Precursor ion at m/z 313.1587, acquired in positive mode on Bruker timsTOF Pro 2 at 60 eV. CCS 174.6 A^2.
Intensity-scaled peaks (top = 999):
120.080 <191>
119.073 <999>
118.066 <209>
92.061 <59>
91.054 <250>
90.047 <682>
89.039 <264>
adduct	[M+H]+
precursor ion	C15H25N2O3S+
formula	C15H24N2O3S
groups	amide, aniline nitrogen, benzene ring
smiles	CCCNC(=O)CNc1cccc(CS(=O)(=O)C(C)C)c1
name	2-({3-[(propane-2-sulfonyl)methyl]phenyl}amino)-N-propylacetamide
